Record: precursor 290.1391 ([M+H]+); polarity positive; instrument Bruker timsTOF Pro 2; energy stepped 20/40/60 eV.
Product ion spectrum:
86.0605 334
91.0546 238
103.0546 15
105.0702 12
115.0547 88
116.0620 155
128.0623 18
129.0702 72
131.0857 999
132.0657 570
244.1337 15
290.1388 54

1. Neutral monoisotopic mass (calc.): 289.1314
2. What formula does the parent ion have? C16H20NO4+
3. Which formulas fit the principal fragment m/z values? 132.0657 C5H10NO3+; 131.0857 C10H11+; 116.0620 C9H8+; 91.0546 C7H7+; 86.0605 C4H8NO+
4. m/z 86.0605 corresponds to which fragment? C4H8NO+
5. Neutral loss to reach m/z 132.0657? C11H10O
6. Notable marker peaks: 91.0546 = benzyl/tropylium
7. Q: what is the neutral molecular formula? C16H19NO4
8. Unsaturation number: 8
9. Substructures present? carboxylic acid, amide, benzene ring, morpholine
10. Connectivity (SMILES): O=C(Cc1ccc2c(c1)CCC2)N1CCOCC1C(=O)O
